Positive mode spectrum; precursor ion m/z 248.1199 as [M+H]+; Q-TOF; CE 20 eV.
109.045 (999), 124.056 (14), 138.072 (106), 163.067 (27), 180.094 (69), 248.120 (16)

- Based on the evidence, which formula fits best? C13H14FN3O
- Assign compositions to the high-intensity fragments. 180.094 C9H11FN3+; 138.072 C8H9FN+; 109.045 C7H6F+
- Substructure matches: secondary amine; benzene ring; aryl fluoride
- Any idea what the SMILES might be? Fc1ccc(CNCc2noc(C3CC3)n2)cc1
